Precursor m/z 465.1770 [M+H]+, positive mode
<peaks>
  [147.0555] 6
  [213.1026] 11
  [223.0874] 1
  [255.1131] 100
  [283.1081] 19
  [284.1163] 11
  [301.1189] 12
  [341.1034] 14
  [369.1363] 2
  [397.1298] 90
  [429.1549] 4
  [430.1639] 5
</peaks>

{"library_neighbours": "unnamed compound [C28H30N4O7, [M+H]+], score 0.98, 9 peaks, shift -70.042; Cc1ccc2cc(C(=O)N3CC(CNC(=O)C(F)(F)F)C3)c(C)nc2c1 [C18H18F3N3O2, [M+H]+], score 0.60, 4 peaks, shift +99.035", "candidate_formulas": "C24H24N4O6 (+0.3 ppm), C21H31ClF2N2O3S (-3.2 ppm), C19H25ClF4N6O (-3.7 ppm); 133 CHNOPSFCl formulas within 5 ppm", "formula": "C24H24N4O6", "class": "Amino acids, peptides, and analogues", "smiles": "COC(=O)C(CC1(O)c2ccccc2N2C(=O)C(C)(C)N(O)C21)n1cnc2ccccc2c1=O", "name": "Tryptoquivaline R", "instrument": "Orbitrap ID-X", "collision_energy": "NCE 20"}
